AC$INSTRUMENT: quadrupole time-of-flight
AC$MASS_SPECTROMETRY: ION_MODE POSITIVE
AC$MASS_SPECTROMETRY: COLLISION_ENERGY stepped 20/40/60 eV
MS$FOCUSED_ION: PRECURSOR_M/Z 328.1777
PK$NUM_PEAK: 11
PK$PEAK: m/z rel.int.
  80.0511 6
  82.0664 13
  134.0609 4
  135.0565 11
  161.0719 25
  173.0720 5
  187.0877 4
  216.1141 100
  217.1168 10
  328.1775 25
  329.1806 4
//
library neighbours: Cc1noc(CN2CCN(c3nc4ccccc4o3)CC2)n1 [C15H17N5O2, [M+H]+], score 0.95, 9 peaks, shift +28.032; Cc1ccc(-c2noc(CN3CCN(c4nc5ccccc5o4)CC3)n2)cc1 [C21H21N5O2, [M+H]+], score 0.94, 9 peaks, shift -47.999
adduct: [M+H]+
candidate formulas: C14H22FN5O3 (-0.7 ppm), C17H21N5O2 (+2.7 ppm), C13H27ClFN3O3 (-6.3 ppm), C15H31Cl2NO2 (-8.4 ppm); 30 CHNOPSFCl formulas within 10 ppm
formula: C17H21N5O2
rdbe: 10
smiles: CC(C)c1noc(CN2CCN(c3nc4ccccc4o3)CC2)n1
